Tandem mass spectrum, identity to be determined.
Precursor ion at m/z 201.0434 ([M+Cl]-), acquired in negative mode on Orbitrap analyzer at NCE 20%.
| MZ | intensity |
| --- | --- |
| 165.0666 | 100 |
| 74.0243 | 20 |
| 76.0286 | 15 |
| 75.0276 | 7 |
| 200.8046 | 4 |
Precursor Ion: C8H10ClN2O2-
Formula: C8H10N2O2
Rdbe: 5
Groups: carboxylic acid, imidazole
Smiles: C(=O)(O)C1CCn2cncc2C1
